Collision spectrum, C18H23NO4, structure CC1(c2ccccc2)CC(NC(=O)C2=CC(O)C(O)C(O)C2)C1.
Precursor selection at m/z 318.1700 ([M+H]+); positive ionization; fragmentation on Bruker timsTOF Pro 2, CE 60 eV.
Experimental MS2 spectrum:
91.055 [999] C7H7+
115.055 [762] C9H7+
117.070 [599] C9H9+
105.070 [438] C8H9+
129.070 [375] C10H9+
130.078 [328] C10H10+
128.062 [263] C10H8+
103.055 [152] C8H7+
Ion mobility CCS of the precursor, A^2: 187.9
